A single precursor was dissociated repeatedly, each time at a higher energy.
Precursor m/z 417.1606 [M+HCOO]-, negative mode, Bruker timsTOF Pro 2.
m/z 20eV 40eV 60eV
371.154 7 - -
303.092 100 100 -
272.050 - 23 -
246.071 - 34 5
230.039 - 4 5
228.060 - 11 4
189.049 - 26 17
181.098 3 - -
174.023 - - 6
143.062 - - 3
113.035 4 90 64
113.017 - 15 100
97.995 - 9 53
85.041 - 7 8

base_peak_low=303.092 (C14H15N4O2S-); base_peak_high=113.017 (C4H5N2S-)
Fragment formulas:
303.092 C14H15N4O2S-, 272.050 C13H10N3O2S-, 246.071 C12H12N3OS-, 228.060 C12H10N3S-, 189.049 C10H9N2S-, 113.035 C4H5N2O2-, 113.017 C4H5N2S-, 97.995 C3H2N2S-
Which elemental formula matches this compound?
C19H24N4O2S
Proposed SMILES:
C=C(C)CCN(CC(=O)NC)C(=O)c1cccc(-n2ccnc2SC)c1
